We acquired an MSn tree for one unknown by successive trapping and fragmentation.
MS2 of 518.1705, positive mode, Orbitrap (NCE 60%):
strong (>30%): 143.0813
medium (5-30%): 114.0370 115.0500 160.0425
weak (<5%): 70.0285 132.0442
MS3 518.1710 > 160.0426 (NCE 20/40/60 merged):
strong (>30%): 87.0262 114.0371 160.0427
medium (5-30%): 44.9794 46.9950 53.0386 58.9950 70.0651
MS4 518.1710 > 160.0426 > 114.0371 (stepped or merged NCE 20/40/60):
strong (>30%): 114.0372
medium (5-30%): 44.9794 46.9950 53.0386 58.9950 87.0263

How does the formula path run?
C23H28N5O7S+ -(C17H18N4O5)-> C6H10NO2S+ -(CH2O2)-> C5H8NS+
Adduct: [M+H]+
Formula: C23H27N5O7S
Class: Carboxylic acids and derivatives / Amino acids, peptides, and analogues
Smiles: CCN1CCN(C(=O)NC(C(=O)NC2C(=O)N3C2SC(C)(C)C3C(=O)O)c2ccccc2)C(=O)C1=O
Name: piperacillin
